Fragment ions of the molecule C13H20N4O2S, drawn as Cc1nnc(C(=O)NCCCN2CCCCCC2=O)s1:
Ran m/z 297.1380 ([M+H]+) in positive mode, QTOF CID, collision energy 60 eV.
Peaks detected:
154.1233 72 C9H16NO+
126.9968 111 C4H3N2OS+
126.0921 201 C7H12NO+
101.0177 151 C3H5N2S+
99.0018 226 C3H3N2S+
98.0972 999 C6H12N+
81.0704 47 C6H9+
79.0544 65 C6H7+
Ion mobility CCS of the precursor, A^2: 168.8
